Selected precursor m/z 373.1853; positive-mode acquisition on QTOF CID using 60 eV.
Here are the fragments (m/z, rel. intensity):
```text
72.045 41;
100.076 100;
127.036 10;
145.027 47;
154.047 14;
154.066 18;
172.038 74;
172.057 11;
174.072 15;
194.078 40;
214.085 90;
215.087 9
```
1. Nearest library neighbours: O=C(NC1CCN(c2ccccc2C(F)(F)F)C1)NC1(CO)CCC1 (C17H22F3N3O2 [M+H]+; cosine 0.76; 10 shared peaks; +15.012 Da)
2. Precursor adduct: [M+H]+
3. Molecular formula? C17H23F3N4O2
4. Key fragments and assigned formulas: 214.085 C11H11F3N+; 172.038 C8H5F3N+; 100.076 C5H10NO+
5. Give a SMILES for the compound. CN(C)C(=O)CCNC(=O)NC1CCN(c2ccccc2C(F)(F)F)C1
6. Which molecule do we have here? N,N-dimethyl-3-[({1-[2-(trifluoromethyl)phenyl]pyrrolidin-3-yl}carbamoyl)amino]propanamide
